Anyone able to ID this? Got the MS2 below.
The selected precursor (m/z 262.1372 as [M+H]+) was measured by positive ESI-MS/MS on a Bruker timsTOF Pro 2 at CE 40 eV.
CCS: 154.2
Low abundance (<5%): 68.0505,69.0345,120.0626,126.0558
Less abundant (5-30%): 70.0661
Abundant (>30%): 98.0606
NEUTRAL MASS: 261.1289
PRECURSOR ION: C11H18F2N3O2+
FRAGMENTS: 126.0558 C6H8NO2+; 98.0606 C5H8NO+; 70.0661 C4H8N+
DIAGNOSTIC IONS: 70.0661 = pyrrolinium (proline/pyrrolidine immonium)
FORMULA: C11H17F2N3O2
RDBE: 4
GROUPS: amide, lactam, secondary amine, piperidine
NAME: N-(4,4-difluoropiperidin-3-yl)-2-(2-oxopyrrolidin-1-yl)acetamide
SMILES: O=C(CN1CCCC1=O)NC1CNCCC1(F)F
